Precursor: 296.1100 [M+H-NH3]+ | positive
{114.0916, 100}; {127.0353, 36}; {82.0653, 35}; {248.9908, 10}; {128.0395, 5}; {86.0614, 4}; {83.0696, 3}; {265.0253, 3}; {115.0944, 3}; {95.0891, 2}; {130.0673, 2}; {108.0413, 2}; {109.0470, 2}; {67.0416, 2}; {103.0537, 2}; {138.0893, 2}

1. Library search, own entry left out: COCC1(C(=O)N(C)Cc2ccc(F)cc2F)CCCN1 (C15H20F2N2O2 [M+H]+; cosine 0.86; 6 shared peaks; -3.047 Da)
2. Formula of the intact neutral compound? C15H18F2N2O3
3. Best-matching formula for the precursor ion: C15H16F2NO3+
4. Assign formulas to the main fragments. 127.0353 C7H5F2+, 114.0916 C6H12NO+, 82.0653 C5H8N+
5. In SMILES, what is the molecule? COCC1(C(N)=O)CCCN1C(=O)Cc1ccc(F)cc1F
6. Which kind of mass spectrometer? Bruker timsTOF Pro 2
7. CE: 40 eV
8. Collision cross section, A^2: 165.7
